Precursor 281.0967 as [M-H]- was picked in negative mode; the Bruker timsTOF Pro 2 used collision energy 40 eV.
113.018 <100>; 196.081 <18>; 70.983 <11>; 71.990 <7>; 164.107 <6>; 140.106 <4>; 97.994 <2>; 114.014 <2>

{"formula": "C13H18N2O3S", "groups": "carboxylic acid; amide; thiazole", "smiles": "c1(CNC(=O)C2CCCC(C)C2)nc(C(=O)O)cs1"}
